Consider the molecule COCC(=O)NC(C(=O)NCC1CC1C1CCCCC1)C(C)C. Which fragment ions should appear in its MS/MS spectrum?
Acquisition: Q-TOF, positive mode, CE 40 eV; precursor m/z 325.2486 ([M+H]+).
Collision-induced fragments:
+++, over 30%: 81.070 [C6H9+]	84.081 [C5H10N+]	95.086 [C7H11+]	144.102 [C7H14NO2+] | ++, 5 to 30%: 86.097 [C5H12N+]	116.107 [C6H14NO+]	137.133 [C10H17+] | +, up to 5%: 79.055 [C6H7+]
CCS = 186.4
